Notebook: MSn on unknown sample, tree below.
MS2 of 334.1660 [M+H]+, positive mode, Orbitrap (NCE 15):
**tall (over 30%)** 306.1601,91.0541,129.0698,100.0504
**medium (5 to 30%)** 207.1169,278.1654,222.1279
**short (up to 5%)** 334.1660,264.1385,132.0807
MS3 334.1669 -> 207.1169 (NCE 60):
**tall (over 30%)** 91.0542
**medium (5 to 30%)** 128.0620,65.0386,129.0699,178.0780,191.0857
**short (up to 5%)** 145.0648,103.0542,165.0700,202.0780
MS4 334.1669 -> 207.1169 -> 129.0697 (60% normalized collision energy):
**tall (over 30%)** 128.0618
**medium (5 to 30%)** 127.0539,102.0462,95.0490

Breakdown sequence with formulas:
C19H20N5O+ -(C3H5N5O)-> C16H15+ -(C6H6)-> C10H9+
{"formula": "C19H19N5O", "smiles": "O=C(Cn1cnnn1)N1CCc2ccccc2C1Cc1ccccc1"}
